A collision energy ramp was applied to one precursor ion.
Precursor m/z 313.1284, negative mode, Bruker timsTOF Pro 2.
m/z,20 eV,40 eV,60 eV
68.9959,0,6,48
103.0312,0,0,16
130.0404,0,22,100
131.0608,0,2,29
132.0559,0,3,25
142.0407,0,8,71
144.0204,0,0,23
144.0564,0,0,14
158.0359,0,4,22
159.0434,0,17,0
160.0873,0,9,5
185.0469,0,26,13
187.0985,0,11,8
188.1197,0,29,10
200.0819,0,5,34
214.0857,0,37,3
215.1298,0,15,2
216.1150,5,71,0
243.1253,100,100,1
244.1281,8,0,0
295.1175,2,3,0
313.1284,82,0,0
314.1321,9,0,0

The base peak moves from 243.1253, C13H15N4O-, at the lowest energy to 130.0404, C7H4N3-, at the highest.
What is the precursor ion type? [M-H]-. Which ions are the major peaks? 243.1253 C13H15N4O-; 216.1150 C12H14N3O-; 215.1298 C12H15N4-; 200.0819 C11H10N3O-; 188.1197 C11H14N3-; 187.0985 C10H11N4-; 144.0564 C8H6N3-; 142.0407 C8H4N3-. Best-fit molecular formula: C14H17F3N4O. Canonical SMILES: CCc1nnc(N2CCC(O)(C(F)(F)F)C2)c(C#N)c1CC.
